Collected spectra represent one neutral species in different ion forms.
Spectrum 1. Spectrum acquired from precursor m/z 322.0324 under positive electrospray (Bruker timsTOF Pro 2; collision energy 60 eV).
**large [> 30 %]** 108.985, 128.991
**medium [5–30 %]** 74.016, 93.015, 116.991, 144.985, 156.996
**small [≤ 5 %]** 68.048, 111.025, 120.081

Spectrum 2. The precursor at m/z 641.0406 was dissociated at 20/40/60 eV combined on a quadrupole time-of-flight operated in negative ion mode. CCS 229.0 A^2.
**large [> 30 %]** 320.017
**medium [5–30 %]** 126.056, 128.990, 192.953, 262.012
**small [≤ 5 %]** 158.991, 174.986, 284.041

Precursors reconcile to 321.0251 from 322.0324 as [M+H]+, 321.0239 from 641.0406 as [2M-H]-.
Formula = C12H13ClFNO4S
Fragments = from the [M+H]+ precursor, 128.991 C6H3ClF+, 93.015 C6H2F+, 74.016 C6H2+
Smiles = O=C(O)CN(C1CCC1)S(=O)(=O)c1ccc(F)cc1Cl
